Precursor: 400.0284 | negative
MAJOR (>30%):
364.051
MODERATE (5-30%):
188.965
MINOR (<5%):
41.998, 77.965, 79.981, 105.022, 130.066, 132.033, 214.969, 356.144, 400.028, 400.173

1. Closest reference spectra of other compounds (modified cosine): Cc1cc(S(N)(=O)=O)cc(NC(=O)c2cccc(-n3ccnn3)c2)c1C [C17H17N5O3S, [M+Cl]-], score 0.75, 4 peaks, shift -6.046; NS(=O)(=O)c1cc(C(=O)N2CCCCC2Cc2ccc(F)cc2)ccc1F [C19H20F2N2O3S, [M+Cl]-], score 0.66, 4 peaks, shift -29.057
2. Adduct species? [M+Cl]-
3. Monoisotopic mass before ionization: 365.0601
4. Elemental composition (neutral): C16H16ClN3O3S
5. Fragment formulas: 364.051 C16H15ClN3O3S-, 77.965 NO2S-, 41.998 CNO-
6. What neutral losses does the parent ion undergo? ClH (hydrogen chloride) to 364.051
7. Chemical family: Benzene and substituted derivatives / Benzenesulfonamides
8. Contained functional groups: amide; aniline nitrogen; sulfonamide; benzene ring; aryl chloride
9. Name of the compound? Indapamide
10. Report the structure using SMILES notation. CC1Cc2ccccc2N1NC(=O)c1ccc(Cl)c(S(N)(=O)=O)c1
11. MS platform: Orbitrap ID-X
12. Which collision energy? NCE 15/20/60 merged
